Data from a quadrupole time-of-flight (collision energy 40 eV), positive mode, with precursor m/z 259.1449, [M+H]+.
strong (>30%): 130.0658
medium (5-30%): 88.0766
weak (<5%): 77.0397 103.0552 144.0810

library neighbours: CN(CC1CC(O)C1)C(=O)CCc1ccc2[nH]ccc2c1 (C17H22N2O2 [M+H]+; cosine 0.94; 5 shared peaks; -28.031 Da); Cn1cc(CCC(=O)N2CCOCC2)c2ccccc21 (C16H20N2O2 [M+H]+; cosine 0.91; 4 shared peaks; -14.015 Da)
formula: C15H18N2O2
fragments: 130.0658 C9H8N+; 88.0766 C4H10NO+
name: 3-(1H-indol-3-yl)-1-(morpholin-4-yl)propan-1-one
smiles: O=C(CCc1c[nH]c2ccccc12)N1CCOCC1
